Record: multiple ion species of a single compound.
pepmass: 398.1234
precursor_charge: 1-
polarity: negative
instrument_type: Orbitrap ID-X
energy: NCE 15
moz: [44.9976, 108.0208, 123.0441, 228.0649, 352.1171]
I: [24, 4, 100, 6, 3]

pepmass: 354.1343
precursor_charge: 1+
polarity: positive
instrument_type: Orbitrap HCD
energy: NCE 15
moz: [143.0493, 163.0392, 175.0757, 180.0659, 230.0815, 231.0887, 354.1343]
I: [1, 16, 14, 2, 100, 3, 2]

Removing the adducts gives 353.1252 from 398.1234 as [M+HCOO]-, 353.1270 from 354.1343 as [M+H]+.
{"formula": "C20H19NO5", "fragments": "from the [M+H]+ precursor, 231.0887 C13H13NO3+; 230.0815 C13H12NO3+; 175.0757 C11H11O2+; 163.0392 C9H7O3+", "smiles": "COC(=O)c1ccc(C(=O)NCC#CCOc2ccccc2OC)cc1"}
